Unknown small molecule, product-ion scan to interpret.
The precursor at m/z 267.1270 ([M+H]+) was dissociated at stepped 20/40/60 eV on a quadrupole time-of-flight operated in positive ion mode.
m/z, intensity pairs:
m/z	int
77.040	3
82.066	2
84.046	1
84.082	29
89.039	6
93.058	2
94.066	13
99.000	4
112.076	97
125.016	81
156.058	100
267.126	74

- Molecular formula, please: C14H19ClN2O
- Predicted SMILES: CN(Cc1ccccc1Cl)C(=O)C1CCNCC1
- What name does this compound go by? N-[(2-chlorophenyl)methyl]-N-methylpiperidine-4-carboxamide
